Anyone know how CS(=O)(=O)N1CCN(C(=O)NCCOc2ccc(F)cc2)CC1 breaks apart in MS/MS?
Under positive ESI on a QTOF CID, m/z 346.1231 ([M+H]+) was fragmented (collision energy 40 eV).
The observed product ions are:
BIG PEAKS [above 30% of base peak]: 191.0489,165.0699,113.0713,112.0632,87.0917,86.0838,85.0760. MID-SIZE PEAKS [5-30%]: 234.0910,167.0659,149.0387,127.0500,87.0555. SMALL PEAKS [below 5%]: 137.0406,99.0548,71.0607.
Collision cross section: 172.6
